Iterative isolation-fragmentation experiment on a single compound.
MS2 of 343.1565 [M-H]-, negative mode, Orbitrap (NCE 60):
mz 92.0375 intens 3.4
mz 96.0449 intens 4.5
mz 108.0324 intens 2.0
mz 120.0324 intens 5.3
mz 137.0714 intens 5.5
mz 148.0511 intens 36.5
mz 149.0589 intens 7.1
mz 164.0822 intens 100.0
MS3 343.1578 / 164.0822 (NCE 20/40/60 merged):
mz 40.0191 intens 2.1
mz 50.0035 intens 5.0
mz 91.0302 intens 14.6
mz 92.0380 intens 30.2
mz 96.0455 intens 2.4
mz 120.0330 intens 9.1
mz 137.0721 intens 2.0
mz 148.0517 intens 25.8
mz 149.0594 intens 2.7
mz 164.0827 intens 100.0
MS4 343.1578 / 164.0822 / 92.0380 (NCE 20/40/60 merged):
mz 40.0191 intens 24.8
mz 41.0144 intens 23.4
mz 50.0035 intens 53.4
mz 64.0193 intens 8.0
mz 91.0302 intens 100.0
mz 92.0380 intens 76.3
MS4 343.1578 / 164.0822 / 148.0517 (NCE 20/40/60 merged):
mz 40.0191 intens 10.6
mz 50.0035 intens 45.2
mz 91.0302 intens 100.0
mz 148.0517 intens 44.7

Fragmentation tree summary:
C18H20FN4O2-, minus C10H10FNO gives C8H10N3O-, minus C3H6NO gives C5H4N2-
C18H20FN4O2-, minus C10H10FNO gives C8H10N3O-, minus CH4 gives C7H6N3O-
formula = C18H21FN4O2
name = 6-({[(1R)-1-(4-fluoro-2-methylphenyl)ethyl]carbamoyl}amino)-N,N-dimethylpyridine-3-carboxamide
smiles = Cc1cc(F)ccc1C(C)NC(=O)Nc1ccc(C(=O)N(C)C)cn1
